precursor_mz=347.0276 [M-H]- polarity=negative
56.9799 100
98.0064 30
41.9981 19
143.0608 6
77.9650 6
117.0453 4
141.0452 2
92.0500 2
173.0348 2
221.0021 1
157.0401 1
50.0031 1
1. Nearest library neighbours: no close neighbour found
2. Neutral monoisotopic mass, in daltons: 348.0351
3. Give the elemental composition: C14H12N4O3S2
4. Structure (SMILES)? c1(C(=O)NS(=O)(=O)c2cnn(-c3ccccc3)c2)cnc(C)s1
5. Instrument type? Orbitrap ID-X
6. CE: NCE 60
